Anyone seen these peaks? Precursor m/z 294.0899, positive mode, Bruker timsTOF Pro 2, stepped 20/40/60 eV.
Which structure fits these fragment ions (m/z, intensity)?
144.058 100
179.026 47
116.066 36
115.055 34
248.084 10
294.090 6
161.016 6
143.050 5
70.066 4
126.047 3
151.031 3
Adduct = [M+H]+
Neutral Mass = 293.0819
Candidate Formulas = C14H8FN7 (+0.3 ppm), C15H16ClNO3 (+2.6 ppm), C10H16ClF4NO2 (+7.0 ppm), C10H14ClF2N5O (-9.8 ppm); 43 CHNOPSFCl formulas within 10 ppm
Formula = C15H16ClNO3
Fragments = 248.084 C14H15ClNO+, 179.026 C10H8ClO+, 161.016 C10H6Cl+, 143.050 C10H7O+, 115.055 C9H7+
Neutral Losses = CH2O2 (formic acid (or H2O + CO)) to 248.084
Smiles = O=C(O)C1CCCN1C(=O)C1CC1c1ccccc1Cl
Name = 1-[2-(2-chlorophenyl)cyclopropanecarbonyl]pyrrolidine-2-carboxylic acid
